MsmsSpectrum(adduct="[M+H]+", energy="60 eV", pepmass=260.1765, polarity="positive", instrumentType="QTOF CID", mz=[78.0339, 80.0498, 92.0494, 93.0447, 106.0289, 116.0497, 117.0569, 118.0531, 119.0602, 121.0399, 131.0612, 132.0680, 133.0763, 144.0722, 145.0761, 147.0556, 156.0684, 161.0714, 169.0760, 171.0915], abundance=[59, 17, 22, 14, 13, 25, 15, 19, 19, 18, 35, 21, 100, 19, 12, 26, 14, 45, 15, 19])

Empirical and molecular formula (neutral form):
C15H21N3O
Propose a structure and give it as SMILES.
CC1CN(C(=O)c2cccnc2N2CCCCC2)C1
